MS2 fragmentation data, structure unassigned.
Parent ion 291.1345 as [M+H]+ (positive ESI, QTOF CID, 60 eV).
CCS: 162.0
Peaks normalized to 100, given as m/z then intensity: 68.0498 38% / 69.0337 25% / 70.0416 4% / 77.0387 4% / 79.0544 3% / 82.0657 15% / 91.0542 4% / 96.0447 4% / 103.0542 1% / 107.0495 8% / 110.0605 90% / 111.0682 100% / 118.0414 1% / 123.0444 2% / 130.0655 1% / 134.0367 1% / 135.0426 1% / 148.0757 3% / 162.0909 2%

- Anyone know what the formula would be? C15H18N2O4
- Which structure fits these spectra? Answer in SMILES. Cc1nc(COc2ccc(OC(C)C(N)=O)cc2)oc1C
